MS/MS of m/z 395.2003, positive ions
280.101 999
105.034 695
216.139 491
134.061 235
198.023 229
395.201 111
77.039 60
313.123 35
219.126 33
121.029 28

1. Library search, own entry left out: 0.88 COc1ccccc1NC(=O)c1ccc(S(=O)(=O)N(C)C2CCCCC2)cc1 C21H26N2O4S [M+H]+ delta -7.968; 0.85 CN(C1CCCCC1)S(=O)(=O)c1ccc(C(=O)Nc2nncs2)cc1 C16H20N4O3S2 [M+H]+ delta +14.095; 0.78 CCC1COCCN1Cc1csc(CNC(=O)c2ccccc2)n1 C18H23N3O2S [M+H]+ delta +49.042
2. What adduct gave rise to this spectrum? [M+H]+
3. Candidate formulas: C20H30N2O4S (+1.0 ppm), C17H31FN2O5S (-1.9 ppm), C17H32ClFN4OS (-9.9 ppm); 87 CHNOPSFCl formulas within 10 ppm
4. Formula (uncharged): C20H30N2O4S
5. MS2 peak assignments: 280.101 C14H18NO3S+, 134.061 C8H8NO+, 105.034 C7H5O+
6. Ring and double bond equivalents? 7
7. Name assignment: N-cyclohexyl-N-methyl-4-(2-methyl-1,4-oxazepane-4-carbonyl)benzene-1-sulfonamide
8. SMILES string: CC1CN(C(=O)c2ccc(S(=O)(=O)N(C)C3CCCCC3)cc2)CCCO1
9. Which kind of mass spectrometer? Bruker timsTOF Pro 2
10. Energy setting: 40 eV
11. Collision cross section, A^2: 202.7
